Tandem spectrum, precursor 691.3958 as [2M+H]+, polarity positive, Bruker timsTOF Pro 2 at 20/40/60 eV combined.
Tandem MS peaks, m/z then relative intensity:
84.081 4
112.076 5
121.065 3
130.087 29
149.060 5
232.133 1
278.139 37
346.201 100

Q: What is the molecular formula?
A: C20H27NO4
Q: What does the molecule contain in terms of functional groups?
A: carboxylic acid; amide; benzene ring; pyrrolidine
Q: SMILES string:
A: CC1(C(=O)O)CCN(C(=O)CCc2cccc(OC3CCCC3)c2)C1
